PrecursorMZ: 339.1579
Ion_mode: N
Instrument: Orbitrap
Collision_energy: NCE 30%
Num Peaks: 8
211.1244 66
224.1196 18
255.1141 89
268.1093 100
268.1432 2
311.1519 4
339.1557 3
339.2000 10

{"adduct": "[M-H]-", "candidate_formulas": "C15H29ClO6 (-0.3 ppm), C9H22ClFN10O (+0.3 ppm), C14H29FN2O2S2 (-0.8 ppm), C17H20N6O2 (+1.2 ppm), C15H25N4O3P (-3.7 ppm); 24 CHNOPSFCl formulas within 5 ppm", "formula": "C17H20N6O2", "fragments": "255.1141 C15H15N2O2-, 211.1244 C14H15N2-", "rdbe": "11", "smiles": "Cn1nnc(CN2CCC(c3c[nH]c4ccc(C(=O)O)cc34)CC2)n1"}
